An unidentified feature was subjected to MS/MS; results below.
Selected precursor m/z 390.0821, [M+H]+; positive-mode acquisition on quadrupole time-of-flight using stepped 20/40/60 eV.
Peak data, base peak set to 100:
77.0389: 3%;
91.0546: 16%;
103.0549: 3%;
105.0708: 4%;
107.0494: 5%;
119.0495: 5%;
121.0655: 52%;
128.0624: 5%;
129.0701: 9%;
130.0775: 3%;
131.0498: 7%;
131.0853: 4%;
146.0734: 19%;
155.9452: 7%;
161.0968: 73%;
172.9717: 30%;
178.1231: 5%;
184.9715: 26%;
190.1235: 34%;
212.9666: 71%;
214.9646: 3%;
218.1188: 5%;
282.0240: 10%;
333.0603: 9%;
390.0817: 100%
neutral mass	389.0739
precursor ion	C18H21BrN3O2+
formula	C18H20BrN3O2
rdbe	10
name	N-(5-bromopyridin-2-yl)-2-[2-(4-methoxyphenyl)pyrrolidin-1-yl]acetamide
smiles	COc1ccc(C2CCCN2CC(=O)Nc2ccc(Br)cn2)cc1
